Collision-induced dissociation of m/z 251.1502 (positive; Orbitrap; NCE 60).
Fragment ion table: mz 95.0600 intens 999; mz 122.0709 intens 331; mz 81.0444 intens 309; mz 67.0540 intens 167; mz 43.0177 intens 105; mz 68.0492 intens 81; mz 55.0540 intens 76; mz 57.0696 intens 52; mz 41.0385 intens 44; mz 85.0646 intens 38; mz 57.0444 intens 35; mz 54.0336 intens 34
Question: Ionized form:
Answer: [M+H]+
Question: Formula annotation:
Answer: C12H18N4O2
Question: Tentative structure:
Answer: CNc1nc(C)cc(C(=O)NCC2CCCO2)n1
Question: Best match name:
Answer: 6-methyl-2-(methylamino)-N-[(oxolan-2-yl)methyl]pyrimidine-4-carboxamide
